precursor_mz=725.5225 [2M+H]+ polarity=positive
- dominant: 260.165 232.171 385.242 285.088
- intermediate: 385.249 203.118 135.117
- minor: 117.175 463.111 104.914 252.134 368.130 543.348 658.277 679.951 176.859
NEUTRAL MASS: 362.2569
FORMULA: C21H34N2O3
FRAGMENTS: 260.165 C16H22NO2+; 232.171 C15H22NO+; 203.118 C12H15N2O+; 135.117 C10H15+
SMILES: CCC(COC)NC(=O)C1CCCN1C(=O)C12CC3CC(CC(C3)C1)C2
INSTRUMENT: Bruker timsTOF Pro 2
COLLISION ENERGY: 60 eV
CCS: 266.0
